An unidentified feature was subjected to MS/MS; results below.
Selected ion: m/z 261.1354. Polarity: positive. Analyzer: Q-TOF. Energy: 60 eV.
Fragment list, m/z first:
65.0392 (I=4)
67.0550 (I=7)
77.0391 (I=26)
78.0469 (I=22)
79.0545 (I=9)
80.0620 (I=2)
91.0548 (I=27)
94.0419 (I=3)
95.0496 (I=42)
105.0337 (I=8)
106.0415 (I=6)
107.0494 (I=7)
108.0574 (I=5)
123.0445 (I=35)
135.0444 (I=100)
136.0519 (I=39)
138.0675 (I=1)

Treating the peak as [M+H]+ leaves a neutral of 261.1354 - 1.0073 = 260.1281 Da.
The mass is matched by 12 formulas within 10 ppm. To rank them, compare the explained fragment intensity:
C13H16N4O2 +3.1 ppm, 100%
C8H17ClN8 +6.4 ppm, 100%
C10H17FN4O3 -1.3 ppm, 69%
C11H21N2O3P -3.3 ppm, 69%
No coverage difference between C13H16N4O2 and C8H17ClN8 was observed; formula = C13H16N4O2 (+3.1 ppm, RDBE 8).
The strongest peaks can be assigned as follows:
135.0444 C8H7O2+, loss of C5H10N4
123.0445 C7H7O2+, loss of C6H10N4
107.0494 C7H7O+, loss of C6H10N4O
105.0337 C7H5O+, loss of C6H12N4O
95.0496 C6H7O+, loss of C7H10N4O
91.0548 C7H7+, loss of C6H10N4O2
79.0545 C6H7+, loss of C7H10N4O2
78.0469 C6H6+, loss of C7H11N4O2
77.0391 C6H5+, loss of C7H12N4O2; phenyl
Putative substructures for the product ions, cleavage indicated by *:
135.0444 *Oc1ccc(C)cc1OC
91.0548 *c1ccc(C)cc1*
Conclusion: 1-cyclopropyl-5-[(2-methoxy-4-methylphenoxy)methyl]-1H-1,2,3,4-tetrazole, C13H16N4O2, COc1cc(C)ccc1OCc1nnnn1C1CC1.
Caveat: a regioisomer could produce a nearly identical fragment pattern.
